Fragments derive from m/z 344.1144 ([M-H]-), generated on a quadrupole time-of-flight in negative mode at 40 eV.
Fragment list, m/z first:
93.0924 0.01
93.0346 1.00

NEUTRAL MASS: 345.1212
FRAGMENTS: 93.0346 C6H5O-
FORMULA: C18H19NO6
NAME: 4-[5-methyl-4-(phenoxymethyl)furan-2-carbonyl]morpholine-3-carboxylic acid
SMILES: Cc1oc(C(=O)N2CCOCC2C(=O)O)cc1COc1ccccc1
